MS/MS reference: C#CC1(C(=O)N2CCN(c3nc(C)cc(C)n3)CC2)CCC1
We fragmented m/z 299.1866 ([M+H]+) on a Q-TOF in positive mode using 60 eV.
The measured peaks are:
LARGE: 77.039 150.103 107.061
MEDIUM: 124.087 122.060 136.088 79.018 123.092 148.087 109.076 82.065 108.080 67.029 176.120 80.050
SMALL: 162.103
